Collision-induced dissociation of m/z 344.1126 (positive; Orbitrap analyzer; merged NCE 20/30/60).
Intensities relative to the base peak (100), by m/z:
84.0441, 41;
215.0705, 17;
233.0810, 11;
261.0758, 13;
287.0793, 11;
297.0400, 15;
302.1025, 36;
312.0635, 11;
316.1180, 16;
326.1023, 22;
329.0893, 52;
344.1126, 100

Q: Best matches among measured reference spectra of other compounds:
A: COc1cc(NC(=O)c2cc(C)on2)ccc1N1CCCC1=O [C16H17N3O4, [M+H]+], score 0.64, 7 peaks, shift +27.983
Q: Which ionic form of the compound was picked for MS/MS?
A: [M+H]+
Q: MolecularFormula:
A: C18H17NO6
Q: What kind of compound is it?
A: Benzenoids > Benzene and substituted derivatives
Q: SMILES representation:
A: CC(=O)c1c(O)c(C)c(O)c2c1OC1=CC(=O)C(=C(C)N)C(=O)C12C
Q: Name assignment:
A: Usenamine A
Q: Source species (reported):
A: Dolichousnea longissima
